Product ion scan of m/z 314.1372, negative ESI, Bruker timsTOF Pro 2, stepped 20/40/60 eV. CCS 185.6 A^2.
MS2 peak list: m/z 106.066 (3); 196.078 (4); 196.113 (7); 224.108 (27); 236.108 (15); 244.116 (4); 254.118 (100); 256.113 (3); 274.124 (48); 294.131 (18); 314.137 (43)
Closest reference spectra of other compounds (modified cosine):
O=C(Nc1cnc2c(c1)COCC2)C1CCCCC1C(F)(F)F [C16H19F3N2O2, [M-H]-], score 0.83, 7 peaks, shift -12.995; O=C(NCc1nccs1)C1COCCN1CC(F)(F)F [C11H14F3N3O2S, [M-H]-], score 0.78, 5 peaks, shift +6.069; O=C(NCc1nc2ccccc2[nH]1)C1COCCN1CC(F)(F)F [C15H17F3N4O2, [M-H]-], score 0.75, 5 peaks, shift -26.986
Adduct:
[M-H]-
Which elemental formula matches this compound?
C16H20F3NO2
Molecular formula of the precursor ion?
C16H19F3NO2-
Putative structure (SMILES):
O=C(Nc1ccc(CCO)cc1)C1CCCCC1C(F)(F)F
